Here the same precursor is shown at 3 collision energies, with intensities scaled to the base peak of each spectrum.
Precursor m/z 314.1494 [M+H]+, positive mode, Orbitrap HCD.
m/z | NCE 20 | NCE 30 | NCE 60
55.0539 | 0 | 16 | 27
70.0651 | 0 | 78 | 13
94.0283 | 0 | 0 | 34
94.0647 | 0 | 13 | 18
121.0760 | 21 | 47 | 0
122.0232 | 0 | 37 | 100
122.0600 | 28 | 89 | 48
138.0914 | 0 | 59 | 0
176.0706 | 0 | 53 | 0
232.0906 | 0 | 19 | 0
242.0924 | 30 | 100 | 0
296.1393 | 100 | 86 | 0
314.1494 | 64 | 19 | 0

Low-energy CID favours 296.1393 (C17H18N3O2+), whereas high-energy CID favours 122.0232 (C6H4NO2+).
Q: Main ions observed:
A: 296.1393 C17H18N3O2+, 242.0924 C13H12N3O2+, 176.0706 C10H10NO2+, 122.0600 C7H8NO+, 122.0232 C6H4NO2+, 121.0760 C7H9N2+, 94.0647 C6H8N+, 94.0283 C5H4NO+
Q: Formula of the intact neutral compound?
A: C17H19N3O3
Q: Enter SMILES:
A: c1(C(=O)NCC(O)c2ccccn2)ccnc(OCC2CC2)c1
